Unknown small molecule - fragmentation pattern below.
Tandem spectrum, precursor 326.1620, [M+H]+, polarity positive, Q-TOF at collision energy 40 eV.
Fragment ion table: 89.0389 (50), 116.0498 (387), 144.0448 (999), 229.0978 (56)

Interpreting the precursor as [M+H]+ gives M = 326.1620 - 1.0073, i.e. 325.1547 Da.
31 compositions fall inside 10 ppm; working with C17H19N5O2 (+2.6 ppm; RDBE 11).
Working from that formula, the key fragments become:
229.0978 C13H13N2O2+, loss of C4H7N3
144.0448 C9H6NO+, loss of C8H14N4O
116.0498 C8H6N+, loss of C9H14N4O2
89.0389 C7H5+, loss of C10H15N5O2
Parts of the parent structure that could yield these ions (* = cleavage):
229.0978 *C1CN(C(=O)c2ccc(C#N)cc2C)CCO1
144.0448 *C(=O)c1ccc(C#N)cc1C
116.0498 *c1ccc(C#N)cc1C
89.0389 *c1ccc(*)c(C)c1
This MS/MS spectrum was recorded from CCn1cnnc1C1CN(C(=O)c2ccc(C#N)cc2C)CCO1, which has the formula C17H19N5O2.
